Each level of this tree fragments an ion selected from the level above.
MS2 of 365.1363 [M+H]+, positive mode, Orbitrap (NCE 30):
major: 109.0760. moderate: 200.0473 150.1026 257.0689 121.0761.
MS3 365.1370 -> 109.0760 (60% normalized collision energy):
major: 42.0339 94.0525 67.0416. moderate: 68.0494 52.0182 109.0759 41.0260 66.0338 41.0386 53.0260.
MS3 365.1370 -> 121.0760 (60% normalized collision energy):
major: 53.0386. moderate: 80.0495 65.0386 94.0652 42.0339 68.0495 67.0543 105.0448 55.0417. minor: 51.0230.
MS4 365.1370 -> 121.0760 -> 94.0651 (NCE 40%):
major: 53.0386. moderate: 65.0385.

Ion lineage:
C17H22ClN4O3+ -(C11H13ClN2O3)-> C6H9N2+
C17H22ClN4O3+ -(C10H13ClN2O3)-> C7H9N2+ -(CHN)-> C6H8N+
- Which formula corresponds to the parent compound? C17H21ClN4O3
- Canonical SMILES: COc1cc(OC)c(NC(=O)CN2CCc3c(ncn3C)C2)cc1Cl
